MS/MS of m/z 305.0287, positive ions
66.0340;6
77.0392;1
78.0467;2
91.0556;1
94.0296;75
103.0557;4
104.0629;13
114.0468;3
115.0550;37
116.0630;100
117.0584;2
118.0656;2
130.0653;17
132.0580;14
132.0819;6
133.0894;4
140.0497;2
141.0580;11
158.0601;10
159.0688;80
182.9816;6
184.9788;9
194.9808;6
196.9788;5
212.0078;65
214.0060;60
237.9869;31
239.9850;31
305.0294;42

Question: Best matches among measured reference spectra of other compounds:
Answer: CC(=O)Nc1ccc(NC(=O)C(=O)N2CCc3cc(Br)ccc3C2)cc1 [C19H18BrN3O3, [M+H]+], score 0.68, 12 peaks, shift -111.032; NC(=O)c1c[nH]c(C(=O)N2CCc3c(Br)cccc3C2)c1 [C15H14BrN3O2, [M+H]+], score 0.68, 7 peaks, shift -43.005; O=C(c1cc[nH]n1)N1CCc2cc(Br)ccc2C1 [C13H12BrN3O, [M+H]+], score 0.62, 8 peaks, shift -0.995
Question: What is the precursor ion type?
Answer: [M+H]+
Question: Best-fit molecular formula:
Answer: C14H13BrN2O
Question: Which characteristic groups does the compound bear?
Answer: amide, benzene ring, aryl bromide
Question: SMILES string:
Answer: O=C(c1ccc[nH]1)N1CCc2c(Br)cccc2C1
Question: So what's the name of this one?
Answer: 5-bromo-2-(1H-pyrrole-2-carbonyl)-1,2,3,4-tetrahydroisoquinoline
Question: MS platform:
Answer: Bruker timsTOF Pro 2
Question: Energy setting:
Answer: 20/40/60 eV combined
Question: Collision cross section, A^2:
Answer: 159.9
